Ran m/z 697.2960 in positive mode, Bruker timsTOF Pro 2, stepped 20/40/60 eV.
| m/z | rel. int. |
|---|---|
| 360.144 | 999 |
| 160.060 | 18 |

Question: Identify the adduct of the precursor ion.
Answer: [2M+Na]+
Question: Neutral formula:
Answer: C18H19N5O2
Question: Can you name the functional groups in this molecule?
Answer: amide; methoxy; benzene ring; pyridine; pyrrolidine
Question: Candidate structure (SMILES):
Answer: n1(Cc2ccc3ncccc3c2)cc(C(=O)N2CCC(OC)C2)nn1
